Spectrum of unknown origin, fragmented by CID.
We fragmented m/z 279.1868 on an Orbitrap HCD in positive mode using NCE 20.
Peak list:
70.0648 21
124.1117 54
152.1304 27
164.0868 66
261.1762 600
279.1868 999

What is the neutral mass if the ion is [M+H]+? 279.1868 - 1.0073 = 278.1795 Da.
Formula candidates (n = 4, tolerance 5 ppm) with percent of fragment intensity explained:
C16H23FN2O +0.3 ppm, 100%
C18H27Cl -2.2 ppm, 0%
C13H24F2N2O2 -3.8 ppm, 91%
C19H22N2 +4.4 ppm, 13%
Taking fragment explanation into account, C16H23FN2O ranks highest (+0.3 ppm; RDBE 6).
Fragment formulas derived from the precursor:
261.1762 C16H22FN2+, loss of water (H2O)
164.0868 C10H11FN+, loss of C6H13NO
124.1117 C8H14N+, loss of C8H10FNO
Portions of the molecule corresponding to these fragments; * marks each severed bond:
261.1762 *C(CN1CCN(Cc2ccccc2F)CC1)C1CC1
In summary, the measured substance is OC(CN1CCN(Cc2ccccc2F)CC1)C1CC1, of composition C16H23FN2O.
